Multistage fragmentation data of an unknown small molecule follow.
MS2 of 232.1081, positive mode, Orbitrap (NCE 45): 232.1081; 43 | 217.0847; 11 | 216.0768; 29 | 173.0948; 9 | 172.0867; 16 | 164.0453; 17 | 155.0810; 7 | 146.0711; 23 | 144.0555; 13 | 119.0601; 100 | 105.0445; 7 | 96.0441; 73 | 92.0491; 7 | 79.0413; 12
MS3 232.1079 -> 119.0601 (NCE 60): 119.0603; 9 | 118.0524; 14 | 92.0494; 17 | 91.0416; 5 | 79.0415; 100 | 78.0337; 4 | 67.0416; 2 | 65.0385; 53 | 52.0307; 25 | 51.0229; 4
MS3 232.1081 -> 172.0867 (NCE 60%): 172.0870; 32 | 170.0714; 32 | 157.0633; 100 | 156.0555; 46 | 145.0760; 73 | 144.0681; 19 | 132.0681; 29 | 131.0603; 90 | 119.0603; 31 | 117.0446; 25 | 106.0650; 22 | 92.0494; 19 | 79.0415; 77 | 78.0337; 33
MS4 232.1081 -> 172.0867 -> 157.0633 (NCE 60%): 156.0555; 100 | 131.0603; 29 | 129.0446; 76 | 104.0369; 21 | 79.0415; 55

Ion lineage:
C12H14N3O2+ -(C5H7NO2)-> C7H7N2+
C12H14N3O2+ -(C2H4O2)-> C10H10N3+ -(CH3)-> C9H7N3+
So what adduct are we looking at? [M+H]+. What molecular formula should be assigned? C12H13N3O2. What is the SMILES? CC(C)c1cc(C(=O)O)nn1-c1ccncc1.
